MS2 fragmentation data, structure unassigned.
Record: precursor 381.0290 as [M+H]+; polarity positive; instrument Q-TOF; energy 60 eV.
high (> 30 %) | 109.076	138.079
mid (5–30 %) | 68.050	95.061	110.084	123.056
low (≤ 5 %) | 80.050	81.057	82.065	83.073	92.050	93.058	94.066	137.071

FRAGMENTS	138.079 C7H10N2O+; 109.076 C6H9N2+; 95.061 C5H7N2+
FORMULA	C14H12ClF3N2O3S
RDBE	8
SMILES	Cc1ccn(C)c(=O)c1NS(=O)(=O)c1cc(Cl)cc(C(F)(F)F)c1
NAME	3-chloro-N-(1,4-dimethyl-2-oxo-1,2-dihydropyridin-3-yl)-5-(trifluoromethyl)benzene-1-sulfonamide
